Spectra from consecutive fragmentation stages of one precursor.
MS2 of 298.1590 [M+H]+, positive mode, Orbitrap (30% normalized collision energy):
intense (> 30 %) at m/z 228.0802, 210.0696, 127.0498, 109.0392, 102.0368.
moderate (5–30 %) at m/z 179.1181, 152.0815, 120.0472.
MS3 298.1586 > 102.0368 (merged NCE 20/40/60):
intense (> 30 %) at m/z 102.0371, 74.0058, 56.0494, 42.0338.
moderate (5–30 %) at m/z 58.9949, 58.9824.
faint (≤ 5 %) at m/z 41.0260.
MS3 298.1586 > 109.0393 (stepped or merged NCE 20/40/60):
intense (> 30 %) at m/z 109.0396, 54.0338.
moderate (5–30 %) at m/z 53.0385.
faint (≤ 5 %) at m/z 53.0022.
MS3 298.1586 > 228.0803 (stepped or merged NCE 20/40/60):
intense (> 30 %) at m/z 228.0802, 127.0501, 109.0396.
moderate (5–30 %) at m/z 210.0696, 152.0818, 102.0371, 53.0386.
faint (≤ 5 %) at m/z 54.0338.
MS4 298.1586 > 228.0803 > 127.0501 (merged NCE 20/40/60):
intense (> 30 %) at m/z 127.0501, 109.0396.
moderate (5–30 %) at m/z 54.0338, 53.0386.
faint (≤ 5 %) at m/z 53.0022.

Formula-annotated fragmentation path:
C14H24N3O2S+ -(C10H16N2O2)-> C4H8NS+
C14H24N3O2S+ -(C9H19NOS)-> C5H5N2O+
C14H24N3O2S+ -(C5H10)-> C9H14N3O2S+
1. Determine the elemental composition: C14H23N3O2S
2. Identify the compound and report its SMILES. CCC(CC)n1nc(C)cc1C(=O)N1CC[S+]([O-])CC1
